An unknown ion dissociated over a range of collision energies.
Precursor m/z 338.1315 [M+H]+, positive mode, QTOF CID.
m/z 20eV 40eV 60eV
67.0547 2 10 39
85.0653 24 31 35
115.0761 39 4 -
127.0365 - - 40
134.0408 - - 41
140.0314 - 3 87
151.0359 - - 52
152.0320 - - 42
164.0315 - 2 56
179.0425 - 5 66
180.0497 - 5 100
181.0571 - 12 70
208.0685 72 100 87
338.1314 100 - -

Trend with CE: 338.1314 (C16H18F2N3O3+) dominant early, 180.0497 (C9H6F2N2+) dominant late.
{"formula": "C16H17F2N3O3", "smiles": "O=C(COCC1CCCO1)Nc1cc(-c2c(F)cccc2F)[nH]n1", "name": "N-[5-(2,6-difluorophenyl)-1H-pyrazol-3-yl]-2-[(oxolan-2-yl)methoxy]acetamide"}
